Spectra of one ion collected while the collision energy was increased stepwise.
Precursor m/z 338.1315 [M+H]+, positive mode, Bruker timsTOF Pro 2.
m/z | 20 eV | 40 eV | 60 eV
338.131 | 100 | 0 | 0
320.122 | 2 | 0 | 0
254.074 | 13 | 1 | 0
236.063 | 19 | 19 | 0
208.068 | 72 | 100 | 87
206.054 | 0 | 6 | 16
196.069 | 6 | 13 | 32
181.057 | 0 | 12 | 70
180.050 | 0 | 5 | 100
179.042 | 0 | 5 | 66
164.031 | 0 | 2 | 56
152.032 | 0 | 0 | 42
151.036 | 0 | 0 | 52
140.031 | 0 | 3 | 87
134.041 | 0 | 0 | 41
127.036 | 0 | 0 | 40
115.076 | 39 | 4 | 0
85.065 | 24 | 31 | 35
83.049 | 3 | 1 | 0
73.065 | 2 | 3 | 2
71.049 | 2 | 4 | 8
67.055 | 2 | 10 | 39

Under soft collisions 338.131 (C16H18F2N3O3+) leads; under hard collisions 180.050 (C9H6F2N2+) leads.
Q: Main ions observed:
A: 254.074 C11H10F2N3O2+; 236.063 C11H8F2N3O+; 208.068 C10H8F2N3+; 206.054 C10H6F2N3+; 196.069 C9H8F2N3+; 181.057 C9H7F2N2+; 180.050 C9H6F2N2+; 179.042 C9H5F2N2+
Q: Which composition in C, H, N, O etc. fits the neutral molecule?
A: C16H17F2N3O3
Q: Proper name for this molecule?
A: N-[5-(2,6-difluorophenyl)-1H-pyrazol-3-yl]-2-[(oxolan-2-yl)methoxy]acetamide
Q: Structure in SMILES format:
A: O=C(COCC1CCCO1)Nc1cc(-c2c(F)cccc2F)[nH]n1
